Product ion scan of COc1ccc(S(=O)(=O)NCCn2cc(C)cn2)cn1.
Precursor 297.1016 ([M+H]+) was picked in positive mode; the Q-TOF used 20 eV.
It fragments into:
# +++, > 30 %
215.0493, 297.1020
# ++, 5–30 %
108.0453, 110.0609, 123.0799, 172.0072, 188.0500, 254.0602
Collision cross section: 166.1
